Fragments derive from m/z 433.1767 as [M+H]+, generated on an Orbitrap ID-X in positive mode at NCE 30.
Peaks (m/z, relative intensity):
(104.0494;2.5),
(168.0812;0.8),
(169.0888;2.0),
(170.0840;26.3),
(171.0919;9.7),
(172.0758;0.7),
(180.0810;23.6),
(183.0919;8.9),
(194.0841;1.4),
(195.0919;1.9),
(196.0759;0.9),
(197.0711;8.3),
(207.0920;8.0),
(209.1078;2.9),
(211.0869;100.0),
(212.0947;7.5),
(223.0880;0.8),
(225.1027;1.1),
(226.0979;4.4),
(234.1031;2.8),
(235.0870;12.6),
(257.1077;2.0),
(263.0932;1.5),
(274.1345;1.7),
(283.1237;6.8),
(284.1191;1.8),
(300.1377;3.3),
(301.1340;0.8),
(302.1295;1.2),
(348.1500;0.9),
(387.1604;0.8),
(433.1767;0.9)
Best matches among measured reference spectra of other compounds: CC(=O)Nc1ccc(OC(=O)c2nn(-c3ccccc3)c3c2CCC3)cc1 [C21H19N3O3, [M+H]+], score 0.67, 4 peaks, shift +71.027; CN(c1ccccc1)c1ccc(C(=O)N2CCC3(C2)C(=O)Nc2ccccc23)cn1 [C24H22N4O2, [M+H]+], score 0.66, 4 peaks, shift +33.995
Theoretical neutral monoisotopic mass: 432.1699
Provide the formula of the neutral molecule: C26H20N6O
Major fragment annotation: 212.0947 C13H12N2O+, 211.0869 C13H11N2O+, 197.0711 C12H9N2O+, 183.0919 C12H11N2+, 171.0919 C11H11N2+, 170.0840 C11H10N2+
Which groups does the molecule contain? amide; benzene ring; pyridine
Tentative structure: O=C(Cn1nnc(-c2ccncc2)c1-c1ccccc1)Nc1ccc(-c2ccccc2)cn1
What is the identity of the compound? IWP-O1
